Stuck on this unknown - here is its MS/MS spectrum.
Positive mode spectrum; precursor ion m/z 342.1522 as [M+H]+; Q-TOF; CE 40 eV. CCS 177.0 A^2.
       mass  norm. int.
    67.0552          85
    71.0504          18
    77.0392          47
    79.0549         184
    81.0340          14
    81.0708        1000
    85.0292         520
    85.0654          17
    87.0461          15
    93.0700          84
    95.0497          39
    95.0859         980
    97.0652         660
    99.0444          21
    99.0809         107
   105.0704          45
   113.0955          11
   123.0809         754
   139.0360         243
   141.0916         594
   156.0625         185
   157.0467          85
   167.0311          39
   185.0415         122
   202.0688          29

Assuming [M+H]+, subtracting the adduct gives 342.1522 - 1.0073 = 341.1449 Da for the neutral.
Formula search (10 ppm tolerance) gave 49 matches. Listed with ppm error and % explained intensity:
C14H22F3NO5 -0.2 ppm, 99%
C12H19N7O5 +0.5 ppm, 100%
C17H21F2NO4 +3.1 ppm, 100%
No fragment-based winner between C17H21F2NO4 and C12H19N7O5; C17H21F2NO4 is assigned (+3.1 ppm, RDBE 7).
Working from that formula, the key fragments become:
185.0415 C9H7F2O2+, loss of C8H15NO2
156.0625 C8H8F2N+, loss of C9H14O4
141.0916 C8H13O2+, loss of C9H9F2NO2
139.0360 C8H5F2+, loss of C9H17NO4
123.0809 C8H11O+, loss of C9H11F2NO3
97.0652 C6H9O+, loss of C11H13F2NO3
95.0859 C7H11+, loss of C10H11F2NO4
85.0292 C4H5O2+, loss of C13H17F2NO2
81.0708 C6H9+, loss of C11H13F2NO4
Cleaved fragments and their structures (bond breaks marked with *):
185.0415 *C(C)(C(=O)O)c1cc(F)ccc1F
156.0625 *NC(*)(C)c1cc(F)ccc1F
141.0916 *C(=O)CCC1CCCCO1
139.0360 *C(*)(C)c1cc(F)ccc1F
Solution: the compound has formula C17H21F2NO4 and SMILES CC(NC(=O)CCC1CCCCO1)(C(=O)O)c1cc(F)ccc1F.
